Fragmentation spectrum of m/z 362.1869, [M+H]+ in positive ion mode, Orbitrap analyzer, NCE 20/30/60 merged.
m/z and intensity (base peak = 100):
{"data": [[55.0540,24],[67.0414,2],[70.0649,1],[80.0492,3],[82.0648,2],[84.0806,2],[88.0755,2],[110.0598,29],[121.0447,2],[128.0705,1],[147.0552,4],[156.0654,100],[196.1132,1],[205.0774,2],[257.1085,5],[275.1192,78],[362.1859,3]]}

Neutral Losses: C4H9NO (morpholine) to 275.1192
Formula: C19H24FN3O3
Smiles: CCCc1nc(C(=O)NCC(c2ccc(F)cc2)N2CCOCC2)co1
